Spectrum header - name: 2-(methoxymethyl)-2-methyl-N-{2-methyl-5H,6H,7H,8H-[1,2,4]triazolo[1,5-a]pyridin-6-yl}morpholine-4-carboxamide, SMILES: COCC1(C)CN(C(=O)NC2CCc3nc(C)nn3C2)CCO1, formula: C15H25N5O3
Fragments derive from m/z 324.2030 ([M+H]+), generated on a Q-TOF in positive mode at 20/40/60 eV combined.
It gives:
big peaks, over 30%	179.0937 [C8H11N4O+] / 324.2049 [C15H26N5O3+]
mid-size peaks, 5 to 30%	97.0639 [C6H9O+] / 136.0874 [C7H10N3+]
small peaks, up to 5%	114.0917 [C6H12NO+] / 146.1182 [C7H16NO2+]
Collision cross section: 177.7
